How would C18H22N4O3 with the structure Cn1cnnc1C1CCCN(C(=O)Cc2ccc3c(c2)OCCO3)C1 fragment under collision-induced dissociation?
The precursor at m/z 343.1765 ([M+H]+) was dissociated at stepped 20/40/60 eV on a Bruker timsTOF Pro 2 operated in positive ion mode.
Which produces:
77.040 4 C6H5+
97.064 5 C6H9O+
98.072 4 C4H8N3+
110.072 8 C5H8N3+
121.065 3 C8H9O+
123.045 5 C7H7O2+
138.103 68 C7H12N3+
149.060 38 C9H9O2+
150.103 6 C8H12N3+
167.130 56 C8H15N4+
325.167 7 C18H21N4O2+
343.177 100 C18H23N4O3+
